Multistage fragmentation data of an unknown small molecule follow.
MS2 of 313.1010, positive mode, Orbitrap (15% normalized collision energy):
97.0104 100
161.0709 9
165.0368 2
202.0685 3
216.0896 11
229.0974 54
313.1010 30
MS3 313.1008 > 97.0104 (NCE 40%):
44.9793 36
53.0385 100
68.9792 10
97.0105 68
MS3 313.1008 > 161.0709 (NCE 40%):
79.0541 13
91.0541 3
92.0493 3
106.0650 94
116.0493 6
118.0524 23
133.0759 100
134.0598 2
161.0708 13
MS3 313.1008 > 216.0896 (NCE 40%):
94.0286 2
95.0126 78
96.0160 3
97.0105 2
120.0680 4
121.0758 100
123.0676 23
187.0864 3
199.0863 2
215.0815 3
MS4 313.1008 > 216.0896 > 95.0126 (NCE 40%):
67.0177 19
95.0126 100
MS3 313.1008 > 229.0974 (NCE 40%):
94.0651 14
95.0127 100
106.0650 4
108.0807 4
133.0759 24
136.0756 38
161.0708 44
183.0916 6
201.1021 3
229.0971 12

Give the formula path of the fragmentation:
C17H17N2O2S+ -(C12H12N2O2)-> C5H5S+
C17H17N2O2S+ -(C8H8OS)-> C9H9N2O+
C17H17N2O2S+ -(C5H5S)-> C12H12N2O2+ -(C7H9N2)-> C5H3O2+
C17H17N2O2S+ -(C4H4S)-> C13H13N2O2+
Q: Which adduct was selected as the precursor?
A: [M+H]+
Q: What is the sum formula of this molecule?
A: C17H16N2O2S
Q: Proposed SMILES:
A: Cc1cc(NCc2cccs2)ccc1NC(=O)c1ccco1
